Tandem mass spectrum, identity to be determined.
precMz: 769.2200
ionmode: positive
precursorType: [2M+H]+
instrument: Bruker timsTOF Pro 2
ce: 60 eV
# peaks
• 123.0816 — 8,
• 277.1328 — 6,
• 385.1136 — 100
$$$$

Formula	C16H18F2N4O3S
Smiles	Cn1nccc1N1CCCC(NS(=O)(=O)Cc2c(F)cccc2F)C1=O
